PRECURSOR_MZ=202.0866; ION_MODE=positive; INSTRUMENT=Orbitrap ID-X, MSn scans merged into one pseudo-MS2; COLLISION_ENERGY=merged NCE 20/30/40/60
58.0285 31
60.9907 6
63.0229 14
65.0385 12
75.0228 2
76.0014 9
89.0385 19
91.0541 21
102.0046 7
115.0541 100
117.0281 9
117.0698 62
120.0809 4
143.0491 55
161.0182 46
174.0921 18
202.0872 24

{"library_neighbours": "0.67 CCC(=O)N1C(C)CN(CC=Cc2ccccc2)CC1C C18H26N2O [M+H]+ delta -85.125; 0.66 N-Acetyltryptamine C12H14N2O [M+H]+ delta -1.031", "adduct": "[M+H-H2O]+", "formula": "C12H13NO3", "fragments": "174.0921 C11H12NO+, 143.0491 C10H7O+, 120.0809 C8H10N+, 117.0698 C9H9+, 115.0541 C9H7+, 91.0541 C7H7+, 89.0385 C7H5+, 58.0285 C2H4NO+", "rdbe": "7", "smiles": "CN1C(=O)CC(C(=O)O)C1c1ccccc1"}
